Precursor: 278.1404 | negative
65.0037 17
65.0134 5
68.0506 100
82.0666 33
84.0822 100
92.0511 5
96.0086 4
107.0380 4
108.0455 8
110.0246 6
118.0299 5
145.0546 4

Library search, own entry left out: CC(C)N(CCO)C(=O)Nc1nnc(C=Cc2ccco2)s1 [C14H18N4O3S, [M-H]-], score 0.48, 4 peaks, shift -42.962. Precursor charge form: [M-H]-. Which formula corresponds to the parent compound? C15H21NO4. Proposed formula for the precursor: C15H20NO4-. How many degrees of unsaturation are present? 6. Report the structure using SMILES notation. N(C(=O)c1cc(C(=O)O)co1)(C(C)C)C1CC(C)(C)C1. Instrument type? Bruker timsTOF Pro 2. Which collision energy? 60 eV. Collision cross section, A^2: 180.5.
